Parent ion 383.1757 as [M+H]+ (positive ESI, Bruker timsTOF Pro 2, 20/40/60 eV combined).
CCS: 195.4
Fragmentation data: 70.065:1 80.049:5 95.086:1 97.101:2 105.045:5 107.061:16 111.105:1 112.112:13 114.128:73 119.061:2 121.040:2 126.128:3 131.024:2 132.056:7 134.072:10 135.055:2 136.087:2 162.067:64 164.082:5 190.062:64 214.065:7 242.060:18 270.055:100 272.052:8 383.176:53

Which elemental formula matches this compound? C17H26N4O4S
What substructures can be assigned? amide, sulfonamide, piperidine, pyrimidine
Give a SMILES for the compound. CC1CCCC(C)N1C(=O)Cn1cnc2c(c1=O)CCN(S(C)(=O)=O)C2
